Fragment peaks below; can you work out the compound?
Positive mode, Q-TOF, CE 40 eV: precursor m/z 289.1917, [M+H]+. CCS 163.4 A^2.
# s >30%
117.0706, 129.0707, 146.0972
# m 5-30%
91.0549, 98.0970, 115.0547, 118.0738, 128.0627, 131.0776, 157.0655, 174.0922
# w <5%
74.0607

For [M+H]+ the neutral molecule weighs 289.1917 - 1.0073 = 288.1844.
Tolerance 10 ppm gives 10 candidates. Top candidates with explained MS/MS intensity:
C17H24N2O2 +2.2 ppm, 94%
C7H22F2N8O2 +3.6 ppm, 37%
C10H21FN8O +7.6 ppm, 21%
Scoring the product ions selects C17H24N2O2 (mass error +2.2 ppm, RDBE 7).
Product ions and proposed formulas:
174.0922 C11H12NO+, loss of C6H13NO
157.0655 C11H9O+, loss of C6H16N2O
146.0972 C10H12N+, loss of C7H13NO2
129.0707 C10H9+, loss of C7H16N2O2
128.0627 C10H8+, loss of C7H17N2O2
117.0706 C9H9+, loss of C8H16N2O2
115.0547 C9H7+, loss of C8H18N2O2
Matched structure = N-(2,5-dimethyloxolan-3-yl)-2-(1,2,3,4-tetrahydroisoquinolin-5-yl)acetamide, C17H24N2O2, CC1CC(NC(=O)Cc2cccc3c2CCNC3)C(C)O1
